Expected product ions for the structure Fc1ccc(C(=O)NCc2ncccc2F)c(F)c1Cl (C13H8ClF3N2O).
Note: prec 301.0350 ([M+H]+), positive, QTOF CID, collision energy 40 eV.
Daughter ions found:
83.029:4% | 110.040:31% C6H5FN+ | 146.981:13% | 174.976:100% C7H2ClF2O+
Collision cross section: 160.2
